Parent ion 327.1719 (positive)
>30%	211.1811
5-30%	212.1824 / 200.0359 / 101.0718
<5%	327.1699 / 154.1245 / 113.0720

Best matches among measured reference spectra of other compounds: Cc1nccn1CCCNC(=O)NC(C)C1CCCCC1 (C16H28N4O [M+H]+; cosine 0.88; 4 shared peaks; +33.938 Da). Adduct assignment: [M+Na]+. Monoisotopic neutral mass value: 304.1821. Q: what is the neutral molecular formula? C14H28N2O3S. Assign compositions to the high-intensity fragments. 211.1811 C12H23N2O+, 200.0359 C6H11NNaO3S+, 113.0720 C5H9N2O+, 101.0718 C4H9N2O+. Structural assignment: CCS(=O)(=O)CC(C)NC(=O)N1CC(C)CCCC1C. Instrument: Bruker timsTOF Pro 2. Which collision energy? 40 eV. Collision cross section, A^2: 178.4.
